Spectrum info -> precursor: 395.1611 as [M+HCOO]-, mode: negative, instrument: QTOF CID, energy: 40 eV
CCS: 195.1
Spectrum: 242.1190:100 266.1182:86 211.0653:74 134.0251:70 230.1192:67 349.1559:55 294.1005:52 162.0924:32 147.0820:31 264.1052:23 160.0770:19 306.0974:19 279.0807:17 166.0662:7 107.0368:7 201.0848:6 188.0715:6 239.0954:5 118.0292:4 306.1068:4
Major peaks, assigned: 349.1559 C21H21N2O3-; 294.1005 C17H14N2O3-; 266.1182 C17H16NO2-; 242.1190 C15H16NO2-; 230.1192 C14H16NO2-; 211.0653 C13H9NO2-; 162.0924 C10H12NO-; 134.0251 C7H4NO2-. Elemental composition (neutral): C21H22N2O3. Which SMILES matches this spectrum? CC1(C)CN(C(=O)c2cccc(C(=O)NC3CC3)c2)c2ccccc2O1.
